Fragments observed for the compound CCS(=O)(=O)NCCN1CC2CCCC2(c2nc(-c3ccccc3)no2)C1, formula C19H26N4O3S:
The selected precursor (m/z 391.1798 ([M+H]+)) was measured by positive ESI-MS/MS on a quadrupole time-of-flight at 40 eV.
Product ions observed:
mz,intensity
110.097,50
136.043,38
136.112,9
165.070,12
179.119,11
180.126,17
245.132,100
273.127,10
